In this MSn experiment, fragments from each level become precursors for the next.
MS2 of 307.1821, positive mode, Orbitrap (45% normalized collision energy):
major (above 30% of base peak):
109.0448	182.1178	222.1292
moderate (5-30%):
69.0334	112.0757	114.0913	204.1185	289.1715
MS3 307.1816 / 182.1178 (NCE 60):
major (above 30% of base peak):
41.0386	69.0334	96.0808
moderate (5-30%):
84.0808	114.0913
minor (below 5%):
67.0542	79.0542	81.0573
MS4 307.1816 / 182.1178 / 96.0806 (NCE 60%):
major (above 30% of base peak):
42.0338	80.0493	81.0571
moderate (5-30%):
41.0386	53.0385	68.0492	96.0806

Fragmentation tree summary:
C17H24FN2O2+, minus C7H8FN gives C10H16NO2+, minus C4H6O2 gives C6H10N+
Question: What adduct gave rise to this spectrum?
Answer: [M+H]+
Question: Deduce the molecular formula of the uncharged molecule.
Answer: C17H23FN2O2
Question: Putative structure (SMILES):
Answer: O=C(NC1CN(Cc2cccc(F)c2)CCC1CO)C1CC1
